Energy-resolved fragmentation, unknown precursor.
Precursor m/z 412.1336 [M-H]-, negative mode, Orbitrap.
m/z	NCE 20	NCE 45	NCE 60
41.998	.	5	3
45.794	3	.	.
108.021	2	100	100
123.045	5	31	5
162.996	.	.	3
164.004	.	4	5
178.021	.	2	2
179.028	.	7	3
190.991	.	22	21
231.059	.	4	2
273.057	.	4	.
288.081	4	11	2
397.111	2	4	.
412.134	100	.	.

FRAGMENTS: 288.081 C14H14N3O2S-, 190.991 C8H3N2O2S-, 123.045 C7H7O2-
FORMULA: C21H23N3O4S
SMILES: COc1ccc(OC2CCN(C(=O)Nc3nc4c(OC)cccc4s3)CC2)cc1
